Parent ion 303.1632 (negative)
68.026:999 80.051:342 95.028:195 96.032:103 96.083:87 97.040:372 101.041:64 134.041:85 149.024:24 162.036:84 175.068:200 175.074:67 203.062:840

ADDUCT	[M-H]-
FORMULA	C16H21FN4O
FRAGMENTS	162.036 C9H5FNO-, 134.041 C8H5FN-, 96.083 C6H10N-, 95.028 C6H4F-, 68.026 C2H2N3-
SMILES	CC(C)(C)CC(NC(=O)Cn1ccnn1)c1ccc(F)cc1
INSTRUMENT	Bruker timsTOF Pro 2
COLLISION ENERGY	60 eV
CCS	175.1
